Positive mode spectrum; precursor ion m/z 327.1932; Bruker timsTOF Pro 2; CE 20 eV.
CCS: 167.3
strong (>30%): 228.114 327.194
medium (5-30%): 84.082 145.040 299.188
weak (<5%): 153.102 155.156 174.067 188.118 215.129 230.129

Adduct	[M+H]+
Neutral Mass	326.1855
Precursor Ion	C17H23N6O+
Fragments	153.102 C8H13N2O+; 84.082 C5H10N+
Diagnostic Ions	84.082 = tetrahydropyridinium (piperidine type)
Formula	C17H22N6O
Rdbe	10
Groups	amide; tertiary amine; benzene ring; piperidine; pyrrolidine
Smiles	n1cn(-c2ccccc2C(=O)N2CCCC(N3CCCC3)C2)nn1
